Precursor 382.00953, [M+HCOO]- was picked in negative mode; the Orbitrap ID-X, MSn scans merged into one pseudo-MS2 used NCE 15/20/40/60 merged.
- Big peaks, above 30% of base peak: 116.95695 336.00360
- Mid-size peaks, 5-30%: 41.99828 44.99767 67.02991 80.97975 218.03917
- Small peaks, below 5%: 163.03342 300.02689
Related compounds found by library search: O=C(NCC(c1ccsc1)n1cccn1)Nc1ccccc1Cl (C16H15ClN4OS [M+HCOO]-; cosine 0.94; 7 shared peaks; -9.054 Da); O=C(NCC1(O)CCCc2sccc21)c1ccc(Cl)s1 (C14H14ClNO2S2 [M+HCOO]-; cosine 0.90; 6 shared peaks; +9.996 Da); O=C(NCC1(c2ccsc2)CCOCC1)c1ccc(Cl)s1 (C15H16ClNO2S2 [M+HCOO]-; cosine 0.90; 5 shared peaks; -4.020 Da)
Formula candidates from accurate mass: C15H7F3NO3P (-0.7 ppm), C14H12ClN3OS2 (+0.9 ppm), C12H8N3O7P (+4.0 ppm), C8H14ClFNO8P (-4.8 ppm); 50 CHNOPSFCl formulas within 5 ppm
Neutral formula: C14H12ClN3OS2
Putative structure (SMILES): O=C(NCC(c1cccs1)n1cccn1)c1ccc(Cl)s1
